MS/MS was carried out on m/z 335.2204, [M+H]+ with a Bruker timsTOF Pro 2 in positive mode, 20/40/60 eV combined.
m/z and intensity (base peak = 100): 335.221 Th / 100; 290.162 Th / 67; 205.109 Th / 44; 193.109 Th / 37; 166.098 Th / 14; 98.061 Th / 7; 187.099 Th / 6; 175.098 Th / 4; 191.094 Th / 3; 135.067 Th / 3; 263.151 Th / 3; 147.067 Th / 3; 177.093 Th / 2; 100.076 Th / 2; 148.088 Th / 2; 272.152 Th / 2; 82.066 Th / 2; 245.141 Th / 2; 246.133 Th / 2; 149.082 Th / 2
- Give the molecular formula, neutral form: C16H26N6O2
- Give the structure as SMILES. CN(C)CC1CC(O)CN1c1cc(N2CC(CC(N)=O)C2)ncn1
